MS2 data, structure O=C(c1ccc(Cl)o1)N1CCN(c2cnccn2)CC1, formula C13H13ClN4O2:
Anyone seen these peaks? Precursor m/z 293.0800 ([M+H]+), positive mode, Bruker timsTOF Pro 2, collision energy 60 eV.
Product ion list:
* 72.9845 -> 24 [C3H2Cl+]
* 81.0451 -> 5 [C4H5N2+]
* 95.0612 -> 3 [C5H7N2+]
* 100.9790 -> 10 [C4H2ClO+]
* 128.9744 -> 100 [C5H2ClO2+]
